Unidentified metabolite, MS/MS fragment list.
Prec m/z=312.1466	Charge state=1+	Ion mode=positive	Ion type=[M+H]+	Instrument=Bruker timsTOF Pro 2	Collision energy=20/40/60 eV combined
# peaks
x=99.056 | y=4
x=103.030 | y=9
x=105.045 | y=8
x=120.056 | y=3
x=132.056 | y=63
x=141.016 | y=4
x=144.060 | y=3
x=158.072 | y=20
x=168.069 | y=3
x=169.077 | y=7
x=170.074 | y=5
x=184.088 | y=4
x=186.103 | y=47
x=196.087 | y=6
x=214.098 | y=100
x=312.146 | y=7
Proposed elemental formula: C16H17N5O2
Deduced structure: Cc1cc(NC(=O)C2CCN(c3ncccc3C#N)CC2)no1
